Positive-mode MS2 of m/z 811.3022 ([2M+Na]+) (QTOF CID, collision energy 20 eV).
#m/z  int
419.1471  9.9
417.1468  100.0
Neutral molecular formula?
C19H26N2O5S
What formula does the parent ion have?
C38H52N4NaO10S2+
Degrees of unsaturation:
8
